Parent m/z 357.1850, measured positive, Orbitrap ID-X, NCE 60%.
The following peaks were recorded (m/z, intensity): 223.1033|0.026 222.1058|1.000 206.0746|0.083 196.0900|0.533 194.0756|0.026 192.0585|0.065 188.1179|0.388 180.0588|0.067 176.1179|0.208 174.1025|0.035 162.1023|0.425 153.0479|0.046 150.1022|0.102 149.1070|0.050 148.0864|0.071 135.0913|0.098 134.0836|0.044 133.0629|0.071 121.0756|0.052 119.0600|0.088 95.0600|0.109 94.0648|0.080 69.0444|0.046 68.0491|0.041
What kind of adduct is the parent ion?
[M+H]+
Neutral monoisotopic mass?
356.1783
Precursor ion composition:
C18H25N6S+
MS2 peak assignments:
222.1058 C11H16N3S+; 196.0900 C9H14N3S+; 162.1023 C9H12N3+
What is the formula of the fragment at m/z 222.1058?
C11H16N3S+
m/z 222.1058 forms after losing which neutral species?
C7H9N3
Anyone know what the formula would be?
C18H24N6S
Unsaturation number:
10
Groups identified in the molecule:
aniline nitrogen; thioether; piperazine; pyrimidine
Molecular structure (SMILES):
CSc1nc(C)c(C)c(N2CCN(c3ccnc(C4CC4)n3)CC2)n1
Q: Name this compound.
4-[4-(2-cyclopropylpyrimidin-4-yl)piperazin-1-yl]-5,6-dimethyl-2-(methylsulfanyl)pyrimidine
